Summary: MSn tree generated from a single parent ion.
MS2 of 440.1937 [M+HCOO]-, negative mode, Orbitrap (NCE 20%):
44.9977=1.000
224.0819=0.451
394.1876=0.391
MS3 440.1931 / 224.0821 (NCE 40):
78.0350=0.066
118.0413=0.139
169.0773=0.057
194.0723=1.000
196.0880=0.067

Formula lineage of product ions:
C22H26N5O5-, minus C9H16N2O4 gives C13H10N3O-
{"formula": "C21H25N5O3", "name": "N-[3-(MORPHOLIN-4-YL)PROPYL]-2-{2-OXO-3-PHENYL-1H,2H,3H-IMIDAZO[4,5-B]PYRIDIN-1-YL}ACETAMIDE", "smiles": "O=C(Cn1c(=O)n(-c2ccccc2)c2ncccc21)NCCCN1CCOCC1"}
